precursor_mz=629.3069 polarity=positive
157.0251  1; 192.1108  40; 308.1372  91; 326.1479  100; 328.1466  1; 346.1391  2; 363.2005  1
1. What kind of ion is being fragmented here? [2M+Na]+
2. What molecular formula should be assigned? C16H21N3O3
3. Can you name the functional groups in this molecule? amide, phenol, urea, benzene ring, piperidine
4. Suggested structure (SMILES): O=C(Cc1ccccc1O)N1CCC(N2CCNC2=O)CC1
5. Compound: 1-{1-[2-(2-hydroxyphenyl)acetyl]piperidin-4-yl}imidazolidin-2-one
6. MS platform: Bruker timsTOF Pro 2
7. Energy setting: 60 eV
8. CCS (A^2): 230.7
